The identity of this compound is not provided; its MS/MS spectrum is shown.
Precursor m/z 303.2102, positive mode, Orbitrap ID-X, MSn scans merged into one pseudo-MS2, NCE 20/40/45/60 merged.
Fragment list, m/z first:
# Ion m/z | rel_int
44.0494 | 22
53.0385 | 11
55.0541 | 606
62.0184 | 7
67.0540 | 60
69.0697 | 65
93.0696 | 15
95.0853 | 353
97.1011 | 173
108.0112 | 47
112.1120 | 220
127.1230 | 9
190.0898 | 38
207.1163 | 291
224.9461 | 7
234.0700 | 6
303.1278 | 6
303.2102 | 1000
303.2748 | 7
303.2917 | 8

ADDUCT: [M+H]+
FORMULA: C15H30N2O2S
SMILES: CC(NCC1CCCCC1NS(C)(=O)=O)C1CCCC1
